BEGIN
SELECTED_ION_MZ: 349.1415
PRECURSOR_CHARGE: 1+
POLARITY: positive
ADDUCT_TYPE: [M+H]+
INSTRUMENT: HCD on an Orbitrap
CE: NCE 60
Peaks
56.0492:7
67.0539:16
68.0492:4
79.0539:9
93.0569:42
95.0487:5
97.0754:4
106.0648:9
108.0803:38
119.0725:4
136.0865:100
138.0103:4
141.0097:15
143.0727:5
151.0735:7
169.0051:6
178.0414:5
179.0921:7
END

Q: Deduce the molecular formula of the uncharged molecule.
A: C17H21ClN4O2
Q: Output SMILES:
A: C1Cc2nnn(C)c2CC1NC(=O)Cc1cccc(Cl)c1OCC
